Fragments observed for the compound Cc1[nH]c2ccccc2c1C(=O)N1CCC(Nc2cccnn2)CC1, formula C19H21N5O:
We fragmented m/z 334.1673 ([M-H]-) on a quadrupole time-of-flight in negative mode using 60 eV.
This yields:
S > 30 %: 94.0417,120.0566
M 5–30 %: 177.1142
W ≤ 5 %: 130.0637
